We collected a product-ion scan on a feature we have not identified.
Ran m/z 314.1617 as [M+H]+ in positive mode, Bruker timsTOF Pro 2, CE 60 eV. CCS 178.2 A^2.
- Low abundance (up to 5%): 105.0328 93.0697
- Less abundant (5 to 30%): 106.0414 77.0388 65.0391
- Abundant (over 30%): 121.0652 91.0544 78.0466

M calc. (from [M+H]+): 314.1617 - 1.0073 = 313.1544 Da
28 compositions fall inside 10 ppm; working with C16H19N5O2 (+1.8 ppm; RDBE 10).
Assigned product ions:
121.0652 C8H9O+, loss of C8H11N5O
91.0544 C7H7+, loss of C9H13N5O2; benzyl/tropylium
78.0466 C6H6+, loss of C10H14N5O2
77.0388 C6H5+, loss of C10H15N5O2; phenyl
65.0391 C5H5+, loss of C11H15N5O2
Substructure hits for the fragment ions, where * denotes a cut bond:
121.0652 *Cc1cccc(OC)c1
91.0544 *Cc1cccc(*)c1
78.0466 *c1cccc(*)c1
77.0388 *c1cccc(*)c1
So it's COc1cccc(CNC(=O)Nc2nn(C(C)C)cc2C#N)c1, which fits C16H19N5O2.
